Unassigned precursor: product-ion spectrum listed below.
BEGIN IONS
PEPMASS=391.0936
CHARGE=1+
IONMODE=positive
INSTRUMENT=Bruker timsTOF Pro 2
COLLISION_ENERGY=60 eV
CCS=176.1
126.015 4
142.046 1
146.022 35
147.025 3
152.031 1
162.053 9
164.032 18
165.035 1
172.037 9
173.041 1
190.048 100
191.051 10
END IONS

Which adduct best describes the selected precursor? [M+H]+. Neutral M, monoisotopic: 390.0861. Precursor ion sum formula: C16H18F3N2O4S+. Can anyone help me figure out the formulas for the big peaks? 190.048 C8H7F3NO+, 172.037 C8H5F3N+, 164.032 C6H5F3NO+, 162.053 C7H7F3N+, 146.022 C6H3F3N+. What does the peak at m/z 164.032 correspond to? C6H5F3NO+. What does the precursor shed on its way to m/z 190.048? C8H11NO3S. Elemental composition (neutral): C16H17F3N2O4S. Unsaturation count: 8. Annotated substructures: sulfonamide, benzene ring, pyridine, trifluoromethyl. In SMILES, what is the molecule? CN(C)S(=O)(=O)c1ccc(OCCn2cc(C(F)(F)F)ccc2=O)cc1.
